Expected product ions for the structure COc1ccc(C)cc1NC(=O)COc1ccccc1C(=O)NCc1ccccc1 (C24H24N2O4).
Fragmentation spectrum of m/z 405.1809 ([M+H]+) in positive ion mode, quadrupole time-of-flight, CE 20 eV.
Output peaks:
strong (>30%): 240.1027 268.0976 298.1081 405.1812
medium (5-30%): 91.0543 148.0763 270.1122 387.1694 388.1558
weak (<5%): 150.0921 238.1233
CCS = 209.2
